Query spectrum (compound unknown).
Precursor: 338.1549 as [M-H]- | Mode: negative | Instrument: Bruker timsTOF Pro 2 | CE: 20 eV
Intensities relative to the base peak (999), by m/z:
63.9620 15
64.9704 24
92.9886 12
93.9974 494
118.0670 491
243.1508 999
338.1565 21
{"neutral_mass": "339.1617", "precursor_ion": "C16H24N3O3S-", "fragments": "243.1508 C15H19N2O-; 118.0670 C8H8N-; 93.9974 CH4NO2S-", "formula": "C16H25N3O3S", "rdbe": "6", "groups": "sulfonamide, urea, benzene ring", "smiles": "CNS(=O)(=O)Cc1ccc(CNC(=O)NC2CCCCC2)cc1"}
